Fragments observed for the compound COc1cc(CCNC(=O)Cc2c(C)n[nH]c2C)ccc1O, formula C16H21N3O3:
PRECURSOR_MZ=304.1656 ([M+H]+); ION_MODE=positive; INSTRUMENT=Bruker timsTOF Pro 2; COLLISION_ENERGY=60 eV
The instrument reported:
| ProductMz | abundance |
| --- | --- |
| 68.0505 | 4 |
| 77.0391 | 6 |
| 79.0549 | 9 |
| 89.0393 | 8 |
| 90.0465 | 5 |
| 91.0551 | 82 |
| 95.0495 | 2 |
| 107.0498 | 7 |
| 108.0578 | 6 |
| 109.0767 | 100 |
| 110.0368 | 5 |
| 118.0418 | 4 |
| 119.0498 | 12 |
| 135.0446 | 5 |
| 136.0528 | 40 |
| 137.0716 | 11 |
Collision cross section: 162.3
